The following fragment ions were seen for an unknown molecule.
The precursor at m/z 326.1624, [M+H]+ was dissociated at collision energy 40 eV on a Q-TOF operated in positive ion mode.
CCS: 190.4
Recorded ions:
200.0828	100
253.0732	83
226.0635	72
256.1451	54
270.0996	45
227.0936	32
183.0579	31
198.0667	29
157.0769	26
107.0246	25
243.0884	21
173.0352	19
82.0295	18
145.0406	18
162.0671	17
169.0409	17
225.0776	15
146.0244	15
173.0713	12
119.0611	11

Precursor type [M+H]+; M(neutral) = 326.1624 - 1.0073 = 325.1551 Da.
Candidates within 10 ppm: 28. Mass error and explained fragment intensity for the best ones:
C9H21ClFN9O +3.0 ppm, 62%
C17H19N5O2 +3.8 ppm, 95%
C9H23N7O4S +5.8 ppm, 71%
C12H20ClN9 +6.5 ppm, 68%
Assigned: C17H19N5O2; ppm error +3.8; rings + double bonds 11.
Explained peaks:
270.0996 C13H12N5O2+, loss of C4H8
253.0732 C13H9N4O2+, loss of C4H11N
227.0936 C12H11N4O+, loss of C5H9NO
225.0776 C12H9N4O+, loss of C5H11NO
173.0713 C10H9N2O+, loss of C7H11N3O
157.0769 C10H9N2+, loss of C7H11N3O2
82.0295 C4H4NO+, loss of C13H16N4O
The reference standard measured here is N-(butan-2-yl)-4-({3-methyl-[1,2]oxazolo[5,4-d]pyrimidin-4-yl}amino)benzamide, C17H19N5O2, CCC(C)NC(=O)c1ccc(Nc2ncnc3onc(C)c23)cc1.
